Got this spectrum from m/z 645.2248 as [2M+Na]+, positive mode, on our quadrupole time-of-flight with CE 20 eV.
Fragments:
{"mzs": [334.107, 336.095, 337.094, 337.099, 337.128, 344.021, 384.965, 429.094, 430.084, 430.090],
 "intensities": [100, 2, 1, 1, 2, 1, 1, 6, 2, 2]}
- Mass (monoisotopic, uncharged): 311.1191
- Proposed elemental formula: C15H21NO4S
